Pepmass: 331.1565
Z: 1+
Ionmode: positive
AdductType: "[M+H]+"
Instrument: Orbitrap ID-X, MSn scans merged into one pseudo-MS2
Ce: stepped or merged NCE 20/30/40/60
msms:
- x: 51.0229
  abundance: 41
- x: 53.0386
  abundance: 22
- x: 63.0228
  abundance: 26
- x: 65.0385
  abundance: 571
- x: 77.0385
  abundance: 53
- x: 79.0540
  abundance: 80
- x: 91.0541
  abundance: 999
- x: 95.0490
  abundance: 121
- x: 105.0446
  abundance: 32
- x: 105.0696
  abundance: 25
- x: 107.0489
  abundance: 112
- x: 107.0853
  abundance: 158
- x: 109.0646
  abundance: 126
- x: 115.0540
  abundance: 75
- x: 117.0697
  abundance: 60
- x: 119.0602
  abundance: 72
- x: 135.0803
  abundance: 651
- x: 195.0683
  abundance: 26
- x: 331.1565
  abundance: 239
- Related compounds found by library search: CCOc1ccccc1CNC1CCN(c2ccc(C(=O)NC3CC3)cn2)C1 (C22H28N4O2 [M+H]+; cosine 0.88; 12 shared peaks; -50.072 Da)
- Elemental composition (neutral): C19H23ClN2O
- Formula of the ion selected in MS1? C19H24ClN2O+
- Which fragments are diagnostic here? 91.0541 = benzyl/tropylium, 77.0385 = phenyl
- Detected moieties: tertiary amine, aniline nitrogen, benzene ring, piperazine, aryl chloride
- Chemical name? 1-(4-chlorophenyl)-4-(2-ethoxybenzyl)piperazine
- Canonical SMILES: CCOc1ccccc1CN1CCN(c2ccc(Cl)cc2)CC1
